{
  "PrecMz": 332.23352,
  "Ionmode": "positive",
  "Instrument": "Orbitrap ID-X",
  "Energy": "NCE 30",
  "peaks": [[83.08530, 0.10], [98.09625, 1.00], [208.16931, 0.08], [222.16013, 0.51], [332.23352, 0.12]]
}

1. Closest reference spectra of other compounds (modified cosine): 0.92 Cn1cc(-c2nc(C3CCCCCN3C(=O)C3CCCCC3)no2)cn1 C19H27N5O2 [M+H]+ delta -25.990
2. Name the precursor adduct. [M+H]+
3. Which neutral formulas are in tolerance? C19H29N3O2 (+0.8 ppm), C12H29N9S (-1.3 ppm), C9H27F2N9O2 (+2.0 ppm), C14H29F4N3O (+4.7 ppm); 8 CHNOPSFCl formulas within 5 ppm
4. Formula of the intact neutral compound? C19H29N3O2
5. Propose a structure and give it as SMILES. Cc1ncn(CC2CCN(C(=O)CC3CCCC3)CC2)c(=O)c1C
